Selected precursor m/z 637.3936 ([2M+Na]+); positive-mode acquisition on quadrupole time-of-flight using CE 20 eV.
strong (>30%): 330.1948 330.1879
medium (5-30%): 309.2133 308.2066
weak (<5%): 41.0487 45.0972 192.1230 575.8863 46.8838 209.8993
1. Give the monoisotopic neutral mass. 307.2008
2. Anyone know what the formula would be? C15H25N5O2
